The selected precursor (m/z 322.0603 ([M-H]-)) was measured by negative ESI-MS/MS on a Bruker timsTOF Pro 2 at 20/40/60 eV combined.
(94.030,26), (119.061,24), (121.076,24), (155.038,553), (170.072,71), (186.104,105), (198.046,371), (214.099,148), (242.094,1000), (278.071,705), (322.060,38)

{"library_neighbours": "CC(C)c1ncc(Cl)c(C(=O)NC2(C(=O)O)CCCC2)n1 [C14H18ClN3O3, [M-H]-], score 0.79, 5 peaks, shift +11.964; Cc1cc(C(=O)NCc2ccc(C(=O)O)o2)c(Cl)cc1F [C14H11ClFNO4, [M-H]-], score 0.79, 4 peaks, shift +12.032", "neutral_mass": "323.0673", "candidate_formulas": "C14H14ClN3O4 (+0.9 ppm), C13H14N3O5P (+1.5 ppm), C12H10FN5O5 (+3.0 ppm), C8H15F2NO10 (+3.6 ppm), C17H16Cl2FN (+9.9 ppm); 77 CHNOPSFCl formulas within 10 ppm", "formula": "C14H14ClN3O4", "name": "5-({[5-chloro-2-(propan-2-yl)pyrimidin-4-yl]formamido}methyl)furan-2-carboxylic acid", "smiles": "n1cc(Cl)c(C(=O)NCc2ccc(C(=O)O)o2)nc1C(C)C"}
